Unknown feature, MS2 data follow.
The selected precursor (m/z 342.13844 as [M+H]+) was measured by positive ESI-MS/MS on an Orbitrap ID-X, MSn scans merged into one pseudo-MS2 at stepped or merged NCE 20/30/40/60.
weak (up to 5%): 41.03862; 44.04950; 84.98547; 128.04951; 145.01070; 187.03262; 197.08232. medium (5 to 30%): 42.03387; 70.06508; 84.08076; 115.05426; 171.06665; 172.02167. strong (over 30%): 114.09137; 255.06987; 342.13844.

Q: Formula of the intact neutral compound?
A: C17H19N5OS
Q: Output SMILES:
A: c1ccc(-c2cc(SCCN3CCOCC3)n3ncnc3n2)cc1
Q: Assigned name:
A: 4-)2-)(5-Phenyl-)1,2,4(triazolo)1,5-a(pyrimidin-7-yl)sulfanyl(ethyl(morpholine
